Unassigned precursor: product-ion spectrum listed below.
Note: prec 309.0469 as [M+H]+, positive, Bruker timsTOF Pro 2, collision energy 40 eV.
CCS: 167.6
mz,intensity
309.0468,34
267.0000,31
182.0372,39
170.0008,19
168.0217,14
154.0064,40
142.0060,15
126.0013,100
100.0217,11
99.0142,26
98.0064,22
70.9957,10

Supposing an [M+H]+ ion, M works out to 309.0469 - 1.0073 = 308.0396 Da.
Of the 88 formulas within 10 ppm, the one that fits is C14H13ClN2O2S (+3.2 ppm, RDBE 9).
Reading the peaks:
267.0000 C11H8ClN2O2S+, loss of C3H6
182.0372 C9H9ClNO+, loss of C5H5NOS
170.0008 C7H5ClNO2+, loss of C7H9NS
168.0217 C8H7ClNO+, loss of C6H7NOS
154.0064 C7H5ClNO+, loss of C7H9NOS
142.0060 C6H5ClNO+, loss of C8H9NOS
126.0013 C5H4NOS+, loss of C9H10ClNO
99.0142 C4H5NS+, loss of C10H9ClNO2
98.0064 C4H4NS+, loss of C10H10ClNO2
Interpreted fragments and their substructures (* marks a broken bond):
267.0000 *Oc1c(Cl)cccc1N(*)C(=O)c1scnc1C
182.0372 *N1CC(C)Oc2c(Cl)cccc21
168.0217 *C1CN(*)c2cccc(Cl)c2O1
126.0013 *C(=O)c1scnc1C
Verdict: 8-chloro-2-methyl-4-(4-methyl-1,3-thiazole-5-carbonyl)-3,4-dihydro-2H-1,4-benzoxazine, formula C14H13ClN2O2S, SMILES Cc1ncsc1C(=O)N1CC(C)Oc2c(Cl)cccc21.
